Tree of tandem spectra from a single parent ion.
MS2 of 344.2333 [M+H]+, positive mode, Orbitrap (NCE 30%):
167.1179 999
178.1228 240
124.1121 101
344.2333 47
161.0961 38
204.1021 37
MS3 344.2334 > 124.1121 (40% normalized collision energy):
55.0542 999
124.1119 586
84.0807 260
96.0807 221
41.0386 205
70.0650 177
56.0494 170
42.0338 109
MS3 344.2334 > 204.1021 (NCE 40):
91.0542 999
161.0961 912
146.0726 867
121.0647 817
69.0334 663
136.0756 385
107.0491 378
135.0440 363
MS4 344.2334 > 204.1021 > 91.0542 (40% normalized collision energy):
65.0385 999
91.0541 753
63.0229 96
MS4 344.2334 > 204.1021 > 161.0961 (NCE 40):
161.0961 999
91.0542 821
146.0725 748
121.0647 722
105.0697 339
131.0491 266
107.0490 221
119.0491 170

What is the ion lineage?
C20H30N3O2+ -(C12H16N2O2)-> C8H14N+
C20H30N3O2+ -(C8H16N2)-> C12H14NO2+ -(C5H7NO2)-> C7H7+
C20H30N3O2+ -(C8H16N2)-> C12H14NO2+ -(CHNO)-> C11H13O+
- what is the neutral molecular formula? C20H29N3O2
- Propose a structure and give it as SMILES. C1CN(C2CC2)CCC1NC(=O)N1CCC(c2ccc(OC)cc2)C1
